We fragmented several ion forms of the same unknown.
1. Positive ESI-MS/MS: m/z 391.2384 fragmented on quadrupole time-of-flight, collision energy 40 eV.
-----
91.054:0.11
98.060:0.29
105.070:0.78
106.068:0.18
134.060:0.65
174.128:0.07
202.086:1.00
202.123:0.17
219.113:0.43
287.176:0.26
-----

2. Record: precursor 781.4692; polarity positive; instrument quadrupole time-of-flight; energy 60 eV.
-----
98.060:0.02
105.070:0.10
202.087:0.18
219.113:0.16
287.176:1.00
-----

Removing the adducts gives 390.2311 from 391.2384 as [M+H]+, 390.2310 from 781.4692 as [2M+H]+.
- Best-fit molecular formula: C25H30N2O2
- Which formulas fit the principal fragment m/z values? from the [M+H]+ precursor, 219.113 C12H15N2O2+, 202.086 C12H12NO2+, 134.060 C8H8NO+, 105.070 C8H9+, 98.060 C5H8NO+
- Any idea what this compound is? N-cyclopentyl-4-[(2-oxopyrrolidin-1-yl)methyl]-N-(1-phenylethyl)benzamide
- Predicted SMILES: CC(c1ccccc1)N(C(=O)c1ccc(CN2CCCC2=O)cc1)C1CCCC1
